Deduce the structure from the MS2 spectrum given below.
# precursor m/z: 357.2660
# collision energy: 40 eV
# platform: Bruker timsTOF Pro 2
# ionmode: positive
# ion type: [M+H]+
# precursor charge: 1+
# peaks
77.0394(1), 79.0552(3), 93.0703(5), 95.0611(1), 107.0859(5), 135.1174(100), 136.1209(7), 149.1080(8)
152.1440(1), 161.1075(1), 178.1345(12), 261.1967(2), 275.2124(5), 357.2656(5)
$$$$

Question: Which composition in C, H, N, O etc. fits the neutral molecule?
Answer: C21H32N4O
Question: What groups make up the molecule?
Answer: amide, tertiary amine, piperidine, pyrazole
Question: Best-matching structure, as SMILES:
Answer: Cn1nccc1C1CCCCN1CC(=O)NC1C2CC3CC(C2)CC1C3
